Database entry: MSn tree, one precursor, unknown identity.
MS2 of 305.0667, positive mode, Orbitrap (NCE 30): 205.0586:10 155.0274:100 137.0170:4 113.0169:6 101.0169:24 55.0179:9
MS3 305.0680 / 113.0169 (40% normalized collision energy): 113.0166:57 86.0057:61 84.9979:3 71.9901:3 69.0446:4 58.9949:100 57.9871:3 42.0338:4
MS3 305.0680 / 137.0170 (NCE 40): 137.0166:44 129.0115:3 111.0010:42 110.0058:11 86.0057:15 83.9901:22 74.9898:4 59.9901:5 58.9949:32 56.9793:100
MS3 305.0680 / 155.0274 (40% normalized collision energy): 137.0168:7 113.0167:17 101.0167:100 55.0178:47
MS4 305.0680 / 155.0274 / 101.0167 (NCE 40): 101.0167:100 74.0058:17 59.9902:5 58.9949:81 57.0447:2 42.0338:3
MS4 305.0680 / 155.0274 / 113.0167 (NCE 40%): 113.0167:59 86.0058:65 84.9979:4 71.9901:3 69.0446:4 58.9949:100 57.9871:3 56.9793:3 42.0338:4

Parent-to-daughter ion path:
C11H12F3N4OS+, minus C7H7F3N2O gives C4H5N2S+
C11H12F3N4OS+, minus C5H7F3N2O gives C6H5N2S+
C11H12F3N4OS+, minus C5H5F3N2 gives C6H7N2OS+, minus C3H2O gives C3H5N2S+
C11H12F3N4OS+, minus C5H5F3N2 gives C6H7N2OS+, minus C2H2O gives C4H5N2S+
adduct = [M+H]+
formula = C11H11F3N4OS
smiles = Cc1cc(C(F)(F)F)nn1CCC(=O)Nc1nccs1
